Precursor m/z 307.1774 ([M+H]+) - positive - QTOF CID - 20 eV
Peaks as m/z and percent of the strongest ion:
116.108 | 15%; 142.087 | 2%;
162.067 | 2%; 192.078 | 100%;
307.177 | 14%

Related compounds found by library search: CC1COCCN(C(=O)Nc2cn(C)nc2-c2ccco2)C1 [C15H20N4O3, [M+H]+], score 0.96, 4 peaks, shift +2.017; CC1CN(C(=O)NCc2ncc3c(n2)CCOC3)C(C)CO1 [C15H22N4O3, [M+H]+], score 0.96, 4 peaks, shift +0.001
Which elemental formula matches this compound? C15H22N4O3
double_bond_equivalents: 7
Key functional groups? urea; morpholine; pyrimidine
What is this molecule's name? 2,3-dimethyl-N-({5H,7H,8H-pyrano[4,3-d]pyrimidin-2-yl}methyl)morpholine-4-carboxamide
What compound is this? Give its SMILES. CC1OCCN(C(=O)NCc2ncc3c(n2)CCOC3)C1C
